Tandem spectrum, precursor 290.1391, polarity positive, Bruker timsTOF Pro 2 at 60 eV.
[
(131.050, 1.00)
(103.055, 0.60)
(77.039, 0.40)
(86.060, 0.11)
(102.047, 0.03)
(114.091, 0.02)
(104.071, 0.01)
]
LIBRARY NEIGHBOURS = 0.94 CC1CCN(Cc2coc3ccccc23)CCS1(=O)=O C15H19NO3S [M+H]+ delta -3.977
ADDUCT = [M+H]+
CANDIDATE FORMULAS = C16H19NO4 (+1.4 ppm), C14H21F2NOS (+2.2 ppm), C14H24FNS2 (-5.5 ppm), C14H16FN5O (-7.1 ppm), C14H18F3NO2 (+9.9 ppm); 22 CHNOPSFCl formulas within 10 ppm
FORMULA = C16H19NO4
DIAGNOSTIC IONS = 77.039 = phenyl
GROUPS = amide; alcohol; benzene ring; morpholine; furan
SMILES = O=C(Cc1coc2ccccc12)N1CCOCC1CCO
NAME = 2-(1-benzofuran-3-yl)-1-[3-(2-hydroxyethyl)morpholin-4-yl]ethan-1-one
